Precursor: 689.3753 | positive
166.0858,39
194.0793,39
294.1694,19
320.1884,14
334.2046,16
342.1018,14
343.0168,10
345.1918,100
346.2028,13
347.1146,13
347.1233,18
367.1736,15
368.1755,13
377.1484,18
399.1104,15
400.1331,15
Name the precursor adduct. [2M+H]+. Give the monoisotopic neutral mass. 344.1848. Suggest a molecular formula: C18H24N4O3. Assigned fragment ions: 345.1918 C18H25N4O3+, 166.0858 C9H12NO2+. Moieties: amide, alcohol, pyridine, piperidine, pyrazole. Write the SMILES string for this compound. Cc1ccn(CC(C)(O)C(=O)N2CCC(c3ccn[nH]3)CC2)c(=O)c1. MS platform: Bruker timsTOF Pro 2. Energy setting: stepped 20/40/60 eV. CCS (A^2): 242.8.
